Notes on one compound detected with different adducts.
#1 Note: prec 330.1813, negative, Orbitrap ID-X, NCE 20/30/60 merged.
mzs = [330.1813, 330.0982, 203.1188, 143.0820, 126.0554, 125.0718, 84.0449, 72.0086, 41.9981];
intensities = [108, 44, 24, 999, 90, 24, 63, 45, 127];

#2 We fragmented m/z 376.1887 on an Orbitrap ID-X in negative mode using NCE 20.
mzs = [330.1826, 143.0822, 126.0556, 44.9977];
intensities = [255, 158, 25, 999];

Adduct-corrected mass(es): 331.1886 from 330.1813 as [M-H]-, 331.1905 from 376.1887 as [M+HCOO]-.
{"formula": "C18H25N3O3", "fragments": "from the [M-H]- precursor, 143.0820 C6H11N2O2-; 126.0554 C6H8NO2-; 84.0449 C4H6NO-; 72.0086 C2H2NO2-; 41.9981 CNO-", "smiles": "Cc1ccc2c(c1)C(NC(=O)NCC1CCC(C(N)=O)O1)C(C)C2"}
